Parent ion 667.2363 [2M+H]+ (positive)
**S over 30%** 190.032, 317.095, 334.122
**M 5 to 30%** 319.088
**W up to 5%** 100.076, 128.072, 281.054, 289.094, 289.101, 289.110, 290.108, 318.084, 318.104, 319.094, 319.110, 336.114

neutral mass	333.1147
formula	C16H19N3O3S
fragments	190.032 C10H8NOS+, 100.076 C5H10NO+
smiles	CC(C)(CNC(=O)C12CCC(=O)N1c1ccccc1S2)C(N)=O
name	2,2-dimethyl-3-({3-oxo-7-thia-2-azatricyclo[6.4.0.0,2,6]dodeca-1(12),8,10-trien-6-yl}formamido)propanamide
instrument	Bruker timsTOF Pro 2
collision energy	stepped 20/40/60 eV
ccs	232.4
